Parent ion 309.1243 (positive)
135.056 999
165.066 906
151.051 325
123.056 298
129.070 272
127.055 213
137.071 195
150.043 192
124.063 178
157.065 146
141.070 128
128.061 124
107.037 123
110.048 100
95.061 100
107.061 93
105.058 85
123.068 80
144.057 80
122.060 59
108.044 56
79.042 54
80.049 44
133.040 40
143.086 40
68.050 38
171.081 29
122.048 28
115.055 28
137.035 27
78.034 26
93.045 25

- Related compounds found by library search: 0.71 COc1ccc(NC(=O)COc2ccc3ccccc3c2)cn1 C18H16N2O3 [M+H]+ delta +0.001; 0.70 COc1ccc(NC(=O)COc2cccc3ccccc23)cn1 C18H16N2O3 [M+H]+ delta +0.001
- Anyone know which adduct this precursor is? [M+H]+
- Monoisotopic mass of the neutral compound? 308.1161
- Which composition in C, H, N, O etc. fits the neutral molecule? C18H16N2O3
- Label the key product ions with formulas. 165.066 C8H9N2O2+, 151.051 C7H7N2O2+, 135.056 C7H7N2O+, 129.070 C10H9+, 123.056 C6H7N2O+
- So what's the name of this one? N-(2-methoxypyridin-3-yl)-2-(naphthalen-2-yloxy)acetamide
- Structure, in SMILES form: COc1ncccc1NC(=O)COc1ccc2ccccc2c1
- MS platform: Bruker timsTOF Pro 2
- Collision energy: 40 eV
- CCS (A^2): 174.9
